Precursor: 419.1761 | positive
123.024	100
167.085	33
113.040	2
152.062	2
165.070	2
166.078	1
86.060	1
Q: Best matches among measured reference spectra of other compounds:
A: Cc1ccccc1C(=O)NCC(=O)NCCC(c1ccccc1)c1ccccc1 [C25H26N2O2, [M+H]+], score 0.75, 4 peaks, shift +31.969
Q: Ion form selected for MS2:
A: [M+H]+
Q: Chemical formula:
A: C25H23FN2O3
Q: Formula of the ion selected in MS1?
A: C25H24FN2O3+
Q: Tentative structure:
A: O=C(NCc1ccc(-c2ccccc2)cc1)C1CC(O)CN1C(=O)c1ccc(F)cc1
Q: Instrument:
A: Orbitrap ID-X
Q: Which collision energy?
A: NCE 60%
